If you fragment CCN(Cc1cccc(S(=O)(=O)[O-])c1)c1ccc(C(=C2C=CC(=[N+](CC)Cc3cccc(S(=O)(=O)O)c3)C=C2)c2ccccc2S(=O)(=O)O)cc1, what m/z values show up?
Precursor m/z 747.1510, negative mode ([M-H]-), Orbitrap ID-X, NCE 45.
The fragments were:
strong (>30%): 170.0040
medium (5-30%): 561.1130 260.0501 481.1566 497.1876 577.1443 171.0118 587.2346
weak (<5%): 201.9937 405.1259 79.9573 290.0844 667.1915 495.1728 391.1104 456.0561
